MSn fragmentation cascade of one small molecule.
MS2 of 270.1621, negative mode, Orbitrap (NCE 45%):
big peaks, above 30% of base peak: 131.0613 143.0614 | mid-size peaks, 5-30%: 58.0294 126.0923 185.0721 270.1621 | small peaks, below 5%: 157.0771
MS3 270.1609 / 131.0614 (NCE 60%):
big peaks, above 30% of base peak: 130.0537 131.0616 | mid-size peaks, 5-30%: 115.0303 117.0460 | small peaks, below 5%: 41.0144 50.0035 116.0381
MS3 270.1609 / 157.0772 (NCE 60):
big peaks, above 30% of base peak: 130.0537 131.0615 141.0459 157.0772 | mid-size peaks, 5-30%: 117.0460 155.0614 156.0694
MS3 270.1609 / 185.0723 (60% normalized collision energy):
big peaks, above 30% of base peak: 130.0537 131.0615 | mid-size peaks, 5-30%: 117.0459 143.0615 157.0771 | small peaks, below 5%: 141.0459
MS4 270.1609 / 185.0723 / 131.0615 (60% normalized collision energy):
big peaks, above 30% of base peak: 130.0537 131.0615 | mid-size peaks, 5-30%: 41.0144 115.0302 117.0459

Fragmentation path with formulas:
C16H20N3O-, minus C8H13NO gives C8H7N2-
C16H20N3O-, minus C6H11NO gives C10H9N2-
C16H20N3O-, minus C5H11N gives C11H9N2O-, minus C3H2O gives C8H7N2-
What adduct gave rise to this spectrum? [M-H]-. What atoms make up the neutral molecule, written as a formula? C16H21N3O. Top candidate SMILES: c1ccc2[nH]c(CCCC(=O)NC3CCCC3)nc2c1.
